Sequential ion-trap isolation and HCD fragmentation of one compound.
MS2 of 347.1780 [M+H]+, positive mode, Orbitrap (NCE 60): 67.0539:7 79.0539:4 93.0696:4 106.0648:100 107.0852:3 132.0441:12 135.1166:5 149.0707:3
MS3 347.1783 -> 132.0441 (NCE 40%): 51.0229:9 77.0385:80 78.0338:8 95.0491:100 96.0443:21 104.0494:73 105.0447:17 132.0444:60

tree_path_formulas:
C19H27N2O2S+ -(C11H21NOS)-> C8H6NO+
FORMULA	C19H26N2O2S
SMILES	C[S+]([O-])Cc1ccccc1NC(=O)NC1CC2CC1C1CCCC21
